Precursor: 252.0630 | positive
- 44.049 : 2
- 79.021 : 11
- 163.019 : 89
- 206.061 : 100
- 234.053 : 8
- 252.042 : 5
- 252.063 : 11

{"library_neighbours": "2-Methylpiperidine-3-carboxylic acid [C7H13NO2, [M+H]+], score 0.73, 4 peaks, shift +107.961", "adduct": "[M+Na]+", "neutral_mass": "229.0739", "formula": "C13H11NO3", "precursor_ion": "C13H11NNaO3+", "instrument": "Orbitrap ID-X", "collision_energy": "20% (normalized)"}
